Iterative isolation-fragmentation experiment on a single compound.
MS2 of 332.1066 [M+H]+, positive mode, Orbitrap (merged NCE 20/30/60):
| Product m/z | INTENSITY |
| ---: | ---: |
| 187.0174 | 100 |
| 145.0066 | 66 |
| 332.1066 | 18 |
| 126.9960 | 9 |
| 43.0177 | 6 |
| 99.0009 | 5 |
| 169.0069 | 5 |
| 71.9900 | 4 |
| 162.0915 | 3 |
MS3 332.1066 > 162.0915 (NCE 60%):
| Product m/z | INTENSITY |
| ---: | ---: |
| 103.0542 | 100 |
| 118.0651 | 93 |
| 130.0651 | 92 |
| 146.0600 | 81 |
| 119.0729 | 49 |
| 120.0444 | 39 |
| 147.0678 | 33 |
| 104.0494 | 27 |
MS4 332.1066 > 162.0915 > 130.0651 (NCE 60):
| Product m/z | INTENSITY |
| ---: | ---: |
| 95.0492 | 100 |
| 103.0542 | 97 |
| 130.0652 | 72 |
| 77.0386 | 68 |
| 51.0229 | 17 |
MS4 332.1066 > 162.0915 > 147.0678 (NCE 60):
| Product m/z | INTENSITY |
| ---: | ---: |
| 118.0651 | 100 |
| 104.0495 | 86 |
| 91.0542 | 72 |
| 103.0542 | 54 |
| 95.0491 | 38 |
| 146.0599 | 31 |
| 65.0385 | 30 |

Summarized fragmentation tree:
C16H18N3O3S+ -(C6H6N2O2S)-> C10H12NO+ -(CH4O)-> C9H8N+
C16H18N3O3S+ -(C6H6N2O2S)-> C10H12NO+ -(CH3)-> C9H9NO+
- Predicted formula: C16H17N3O3S
- Proposed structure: COc1cccc2c1N(C(=O)c1csc(NC(C)=O)n1)CCC2
